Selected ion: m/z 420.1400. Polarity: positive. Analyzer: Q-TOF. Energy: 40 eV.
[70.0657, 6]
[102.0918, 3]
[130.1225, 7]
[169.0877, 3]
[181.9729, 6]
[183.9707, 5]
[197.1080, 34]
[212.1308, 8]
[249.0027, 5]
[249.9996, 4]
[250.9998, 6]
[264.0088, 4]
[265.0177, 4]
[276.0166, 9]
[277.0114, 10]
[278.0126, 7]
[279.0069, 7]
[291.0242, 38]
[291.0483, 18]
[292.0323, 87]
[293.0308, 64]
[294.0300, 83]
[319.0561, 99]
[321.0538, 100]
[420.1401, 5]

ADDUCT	[M+H]+
FORMULA	C19H26BrN5O
FRAGMENTS	319.0561 C14H16BrN4+, 291.0242 C12H12BrN4+, 277.0114 C11H10BrN4+, 130.1225 C7H16NO+, 70.0657 C4H8N+
SMILES	CCN(CC)C(=O)C(C)N1CCn2c(Cc3cccc(Br)c3)nnc2C1
NAME	2-{3-[(3-bromophenyl)methyl]-5H,6H,7H,8H-[1,2,4]triazolo[4,3-a]pyrazin-7-yl}-N,N-diethylpropanamide
